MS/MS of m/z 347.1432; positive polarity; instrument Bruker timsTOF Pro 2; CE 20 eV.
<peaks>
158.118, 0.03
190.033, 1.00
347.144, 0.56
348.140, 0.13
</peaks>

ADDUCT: [M+H]+
FORMULA: C18H22N2O3S
FRAGMENTS: 190.033 C10H8NOS+, 158.118 C8H16NO2+
SMILES: O=C(O)CCC1CCCCN1C(=O)CCc1nc2ccccc2s1
